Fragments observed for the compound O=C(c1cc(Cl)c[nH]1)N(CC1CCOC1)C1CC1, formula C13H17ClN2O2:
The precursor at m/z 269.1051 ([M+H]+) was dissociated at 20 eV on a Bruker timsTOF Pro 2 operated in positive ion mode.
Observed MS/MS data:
	70.0651;2.9 (C4H8N+)
	72.0808;45.8 (C4H10N+)
	83.0491;4.9 (C5H7O+)
	127.9902;17.2 (C5H3ClNO+)
	142.1230;100.0 (C8H16NO+)
	269.1056;59.5 (C13H18ClN2O2+)
